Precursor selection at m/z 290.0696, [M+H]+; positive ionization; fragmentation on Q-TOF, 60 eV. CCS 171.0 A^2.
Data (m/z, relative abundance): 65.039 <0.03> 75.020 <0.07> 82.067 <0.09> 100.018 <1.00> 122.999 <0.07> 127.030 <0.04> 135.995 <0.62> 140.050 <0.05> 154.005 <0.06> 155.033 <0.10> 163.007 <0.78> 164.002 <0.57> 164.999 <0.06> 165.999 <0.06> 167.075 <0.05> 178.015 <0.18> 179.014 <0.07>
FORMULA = C14H12ClN3O2
GROUPS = nitrile, benzene ring, aryl chloride
SMILES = N#Cc1ccc(-c2nnc(C3CCCOC3)o2)cc1Cl
